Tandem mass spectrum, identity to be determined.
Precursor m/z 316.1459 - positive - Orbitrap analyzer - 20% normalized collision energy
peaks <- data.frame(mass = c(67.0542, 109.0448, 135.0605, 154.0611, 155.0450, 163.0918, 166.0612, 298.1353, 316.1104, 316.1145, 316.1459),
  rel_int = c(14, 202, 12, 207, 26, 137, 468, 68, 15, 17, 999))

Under [M+H]+, neutral M equals 316.1459 - 1.0073 = 315.1386 Da.
Note: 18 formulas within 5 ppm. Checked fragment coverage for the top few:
C17H18FN3O2 +1.0 ppm, 98%
C14H19F2N3O3 -2.6 ppm, 94%
C12H19ClFN7 +3.7 ppm, 32%
Record: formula C17H18FN3O2; mass accuracy +1.0 ppm; RDBE 10; chosen by fragment support.
Sub-formulas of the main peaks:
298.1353 C17H17FN3O+, loss of water (H2O)
166.0612 C7H8N3O2+, loss of C10H11F
163.0918 C11H12F+, loss of C6H7N3O2
154.0611 C6H8N3O2+, loss of C11H11F
109.0448 C7H6F+, loss of C10H13N3O2; fluorobenzyl
Conclusion: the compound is COc1cc(C(=O)N2CCCC2Cc2ccc(F)cc2)ncn1, formula C17H18FN3O2.
